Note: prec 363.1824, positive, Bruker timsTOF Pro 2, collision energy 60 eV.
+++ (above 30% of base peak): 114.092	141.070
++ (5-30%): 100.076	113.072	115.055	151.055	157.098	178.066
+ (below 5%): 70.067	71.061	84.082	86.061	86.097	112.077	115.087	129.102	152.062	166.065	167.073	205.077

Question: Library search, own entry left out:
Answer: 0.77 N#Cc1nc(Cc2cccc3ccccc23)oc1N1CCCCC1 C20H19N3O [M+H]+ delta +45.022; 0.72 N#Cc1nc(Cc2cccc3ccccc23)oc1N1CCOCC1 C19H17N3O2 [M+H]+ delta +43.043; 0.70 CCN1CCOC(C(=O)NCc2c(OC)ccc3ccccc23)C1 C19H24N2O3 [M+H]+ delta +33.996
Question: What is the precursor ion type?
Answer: [M+H]+
Question: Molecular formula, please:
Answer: C21H22N4O2
Question: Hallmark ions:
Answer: 100.076 = methylene-morpholinium
Question: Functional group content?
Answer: tertiary amine, nitrile, benzene ring, morpholine
Question: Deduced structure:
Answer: N#Cc1nc(Cc2cccc3ccccc23)oc1NCCN1CCOCC1
